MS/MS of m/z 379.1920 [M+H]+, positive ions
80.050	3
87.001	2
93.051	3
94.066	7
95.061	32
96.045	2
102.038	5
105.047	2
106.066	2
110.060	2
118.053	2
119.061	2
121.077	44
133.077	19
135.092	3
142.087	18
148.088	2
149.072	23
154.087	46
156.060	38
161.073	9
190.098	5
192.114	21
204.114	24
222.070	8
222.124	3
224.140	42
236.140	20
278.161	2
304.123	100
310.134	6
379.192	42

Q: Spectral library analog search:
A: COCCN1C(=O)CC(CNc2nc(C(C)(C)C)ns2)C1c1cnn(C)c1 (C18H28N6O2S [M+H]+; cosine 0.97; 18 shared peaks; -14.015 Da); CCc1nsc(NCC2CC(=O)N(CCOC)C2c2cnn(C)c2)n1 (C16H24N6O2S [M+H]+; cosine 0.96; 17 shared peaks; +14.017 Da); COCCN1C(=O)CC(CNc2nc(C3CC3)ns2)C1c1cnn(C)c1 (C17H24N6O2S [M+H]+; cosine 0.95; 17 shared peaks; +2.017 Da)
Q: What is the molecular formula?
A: C17H26N6O2S
Q: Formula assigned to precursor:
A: C17H27N6O2S+
Q: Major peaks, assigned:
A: 304.123 C14H18N5OS+; 154.087 C8H12NO2+; 121.077 C7H9N2+
Q: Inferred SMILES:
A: COCCN1C(=O)CC(CNc2nc(C(C)C)ns2)C1c1cnn(C)c1
Q: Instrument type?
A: Bruker timsTOF Pro 2
Q: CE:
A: stepped 20/40/60 eV
Q: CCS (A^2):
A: 188.9
